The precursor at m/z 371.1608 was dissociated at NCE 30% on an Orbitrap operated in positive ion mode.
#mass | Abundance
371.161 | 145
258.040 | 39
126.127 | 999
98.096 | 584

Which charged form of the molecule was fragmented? [M+H]+. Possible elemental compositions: C21H26N2S2 (-0.6 ppm), C16H18F4N6 (+1.7 ppm), C11H27N6O4PS (-4.6 ppm); 40 CHNOPSFCl formulas within 5 ppm. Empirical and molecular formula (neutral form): C21H26N2S2. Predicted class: Organoheterocyclic compounds > Benzothiazines > Phenothiazines. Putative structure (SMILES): CSc1ccc2c(c1)N(CCC1CCCCN1C)c1ccccc1S2.
